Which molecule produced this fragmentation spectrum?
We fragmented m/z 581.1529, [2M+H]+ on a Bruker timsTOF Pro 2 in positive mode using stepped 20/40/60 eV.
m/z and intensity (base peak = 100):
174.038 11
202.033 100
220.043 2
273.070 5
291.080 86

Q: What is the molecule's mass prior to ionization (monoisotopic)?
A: 290.0725
Q: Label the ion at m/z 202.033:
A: C11H8NOS+
Q: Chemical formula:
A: C14H14N2O3S
Q: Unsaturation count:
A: 9
Q: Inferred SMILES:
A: Cc1nc(-c2cccc(C(=O)NCCC(=O)O)c2)cs1
Q: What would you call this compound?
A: 3-{[3-(2-methyl-1,3-thiazol-4-yl)phenyl]formamido}propanoic acid
